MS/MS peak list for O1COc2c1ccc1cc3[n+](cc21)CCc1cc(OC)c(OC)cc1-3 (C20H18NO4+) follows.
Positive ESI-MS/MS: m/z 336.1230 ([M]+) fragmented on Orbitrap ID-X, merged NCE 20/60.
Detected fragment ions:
336.123; 100 "C20H18NO4+" / 320.092; 71 "C19H14NO4+" /
70.065; 51 / 292.097; 45 "C18H14NO3+" /
112.076; 40 / 156.113; 34
